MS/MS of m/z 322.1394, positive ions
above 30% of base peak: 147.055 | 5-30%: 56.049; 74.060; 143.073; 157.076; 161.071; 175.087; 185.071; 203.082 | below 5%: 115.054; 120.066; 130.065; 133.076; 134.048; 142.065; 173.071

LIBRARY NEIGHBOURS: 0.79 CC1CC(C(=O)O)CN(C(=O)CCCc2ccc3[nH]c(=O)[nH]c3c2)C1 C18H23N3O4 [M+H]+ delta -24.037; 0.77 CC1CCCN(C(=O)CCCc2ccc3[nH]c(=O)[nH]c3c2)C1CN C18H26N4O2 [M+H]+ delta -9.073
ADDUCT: [M+H]+
FORMULA: C15H19N3O5
FRAGMENTS: 203.082 C11H11N2O2+; 185.071 C11H9N2O+; 161.071 C9H9N2O+; 147.055 C8H7N2O+; 74.060 C3H8NO+
GROUPS: carboxylic acid; amide; alcohol; benzene ring; imidazole
SMILES: CC(O)(CNC(=O)CCCc1ccc2[nH]c(=O)[nH]c2c1)C(=O)O
INSTRUMENT: Orbitrap ID-X
COLLISION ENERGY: 60% (normalized)
